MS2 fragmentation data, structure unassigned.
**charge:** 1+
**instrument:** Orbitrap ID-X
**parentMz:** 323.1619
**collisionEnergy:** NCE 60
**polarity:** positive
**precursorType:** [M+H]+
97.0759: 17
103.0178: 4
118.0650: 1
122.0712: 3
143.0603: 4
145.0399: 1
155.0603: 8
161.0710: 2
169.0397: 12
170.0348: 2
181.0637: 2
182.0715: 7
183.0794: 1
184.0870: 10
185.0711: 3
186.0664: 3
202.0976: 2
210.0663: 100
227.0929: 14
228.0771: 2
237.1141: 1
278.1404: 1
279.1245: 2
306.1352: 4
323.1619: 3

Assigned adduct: [M+H]+. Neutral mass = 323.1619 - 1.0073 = 322.1546 Da.
Formula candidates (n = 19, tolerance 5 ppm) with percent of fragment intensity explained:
C9H20ClFN10 +0.4 ppm, 87%
C17H18N6O +1.3 ppm, 99%
C9H19F5N6O +1.8 ppm, 70%
m/z 278.1404 fits C16H16N5+ from C17H18N6O but has no sub-formula in C9H20ClFN10.
Formula C17H18N6O matches the most product ion signal (+1.3 ppm, 12 rings plus double bonds).
Breaking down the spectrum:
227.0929 C12H11N4O+, loss of C5H8N2
210.0663 C12H8N3O+, loss of C5H11N3
184.0870 C11H10N3+, loss of C6H9N3O
182.0715 C11H8N3+, loss of C6H11N3O
97.0759 C5H9N2+, loss of C12H10N4O
All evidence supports C17H18N6O with the connectivity Cc1cc(Nc2ccc(C(N)=O)cc2)nc(-n2nc(C)cc2C)n1.
